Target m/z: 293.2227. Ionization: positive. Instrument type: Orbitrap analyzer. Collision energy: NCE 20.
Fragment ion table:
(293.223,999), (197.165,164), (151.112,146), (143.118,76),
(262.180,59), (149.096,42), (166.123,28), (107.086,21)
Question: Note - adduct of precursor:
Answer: [M+H]+
Question: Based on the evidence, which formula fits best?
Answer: C17H28N2O2
Question: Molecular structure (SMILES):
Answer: CNC(=O)C1CCCC1NC1C2CCOC2C12CCCC2
